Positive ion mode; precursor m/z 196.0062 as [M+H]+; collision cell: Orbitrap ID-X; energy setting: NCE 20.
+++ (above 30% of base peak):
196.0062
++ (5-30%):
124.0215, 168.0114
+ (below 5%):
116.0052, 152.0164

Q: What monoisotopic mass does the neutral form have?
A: 194.9990
Q: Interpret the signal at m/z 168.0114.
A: C7H6NO2S+
Q: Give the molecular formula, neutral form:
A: C8H5NO3S
Q: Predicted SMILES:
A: O=C(O)c1cnc(-c2ccoc2)s1
